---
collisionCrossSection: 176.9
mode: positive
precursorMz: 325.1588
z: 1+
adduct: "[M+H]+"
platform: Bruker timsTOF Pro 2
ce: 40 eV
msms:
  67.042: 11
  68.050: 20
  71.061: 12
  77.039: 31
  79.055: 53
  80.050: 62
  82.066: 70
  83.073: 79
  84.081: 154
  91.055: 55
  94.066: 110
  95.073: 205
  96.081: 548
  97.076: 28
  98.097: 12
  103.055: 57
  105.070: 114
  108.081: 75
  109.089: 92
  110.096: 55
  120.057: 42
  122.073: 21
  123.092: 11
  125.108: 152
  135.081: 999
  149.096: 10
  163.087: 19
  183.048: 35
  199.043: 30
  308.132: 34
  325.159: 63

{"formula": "C16H24N2O3S", "groups": "methoxy; secondary amine; sulfonamide; benzene ring; piperidine; pyrrolidine", "smiles": "COc1c(C)cc(C)cc1S(=O)(=O)N1CCCC2CNCC21", "name": "(4aS,7aS)-1-(2-methoxy-3,5-dimethylbenzenesulfonyl)-octahydro-1H-pyrrolo[3,4-b]pyridine"}
